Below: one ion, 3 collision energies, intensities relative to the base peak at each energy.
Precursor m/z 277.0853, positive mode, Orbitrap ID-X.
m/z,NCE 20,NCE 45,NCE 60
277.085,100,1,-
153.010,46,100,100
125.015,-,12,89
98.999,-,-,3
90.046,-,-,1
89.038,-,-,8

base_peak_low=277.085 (C13H14ClN4O+); base_peak_high=153.010 (C8H6ClO+)
Adduct: [M+H]+
Fragments: 153.010 C8H6ClO+; 125.015 C7H6Cl+
Formula: C13H13ClN4O
Smiles: Cc1cccc(C(=O)N2CCn3cnnc3C2)c1Cl
